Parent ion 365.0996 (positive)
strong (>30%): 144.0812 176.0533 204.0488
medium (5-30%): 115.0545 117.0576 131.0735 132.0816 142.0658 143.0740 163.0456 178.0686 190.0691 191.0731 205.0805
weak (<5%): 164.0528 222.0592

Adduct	[M+H]+
Neutral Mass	364.0915
Candidate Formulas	C17H20N2O3S2 (+2.2 ppm), C15H17FN6S2 (-4.6 ppm), C25H13FO2 (+6.5 ppm); 138 CHNOPSFCl formulas within 10 ppm
Formula	C17H20N2O3S2
Fragments	205.0805 C11H13N2S+; 204.0488 C11H10NOS+; 178.0686 C10H12NS+; 176.0533 C10H10NS+; 164.0528 C9H10NS+; 163.0456 C9H9NS+
Groups	carboxylic acid, amide, thioether, pyridine, thiophene
Smiles	Cc1cc(C)c2c(C)c(C(=O)N3CCSCC3CC(=O)O)sc2n1
Instrument	Bruker timsTOF Pro 2
Collision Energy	60 eV
Ccs	182.9
